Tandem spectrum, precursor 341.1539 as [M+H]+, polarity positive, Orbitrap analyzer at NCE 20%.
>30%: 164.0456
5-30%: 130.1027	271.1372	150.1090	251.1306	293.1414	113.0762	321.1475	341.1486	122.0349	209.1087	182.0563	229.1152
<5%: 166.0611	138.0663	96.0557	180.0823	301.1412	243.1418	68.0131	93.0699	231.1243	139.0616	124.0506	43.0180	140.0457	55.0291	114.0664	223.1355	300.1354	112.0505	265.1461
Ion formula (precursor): C14H19F2N6O2+. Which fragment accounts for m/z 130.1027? C7H13FN+. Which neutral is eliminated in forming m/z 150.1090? C7H5N5O2. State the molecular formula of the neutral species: C14H18F2N6O2. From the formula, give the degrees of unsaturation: 8. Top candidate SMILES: Cc1nc(Cn2cc(C(=O)NCC3CCC(F)(F)CC3)nn2)no1.
